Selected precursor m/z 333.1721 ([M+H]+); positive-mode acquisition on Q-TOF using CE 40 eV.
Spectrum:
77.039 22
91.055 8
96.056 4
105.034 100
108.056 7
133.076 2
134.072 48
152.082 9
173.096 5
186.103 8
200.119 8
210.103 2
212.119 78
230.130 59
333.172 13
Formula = C20H20N4O
Smiles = O=C(NC1CCc2nnc(Cc3ccccc3)n2C1)c1ccccc1
